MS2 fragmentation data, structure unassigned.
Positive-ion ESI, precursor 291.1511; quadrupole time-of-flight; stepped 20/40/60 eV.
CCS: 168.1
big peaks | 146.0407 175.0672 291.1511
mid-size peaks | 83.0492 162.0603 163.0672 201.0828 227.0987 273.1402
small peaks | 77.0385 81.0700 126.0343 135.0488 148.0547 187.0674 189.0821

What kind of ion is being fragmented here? [M+H]+. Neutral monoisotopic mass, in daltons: 290.1431. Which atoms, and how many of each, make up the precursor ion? C16H20FN2O2+. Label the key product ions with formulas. 273.1402 C16H18FN2O+; 227.0987 C14H12FN2+; 201.0828 C12H10FN2+; 175.0672 C10H8FN2+; 163.0672 C9H8FN2+; 162.0603 C9H7FN2+; 146.0407 C9H5FN+; 83.0492 C5H7O+. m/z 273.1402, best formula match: C16H18FN2O+. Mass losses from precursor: H2O (water) to 273.1402. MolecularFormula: C16H19FN2O2. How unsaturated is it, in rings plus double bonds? 8. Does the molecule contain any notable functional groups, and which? alcohol, aniline nitrogen, benzene ring, pyridine, aryl fluoride. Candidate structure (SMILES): OC(CNc1ccc2ccc(F)cc2n1)C1CCOCC1.
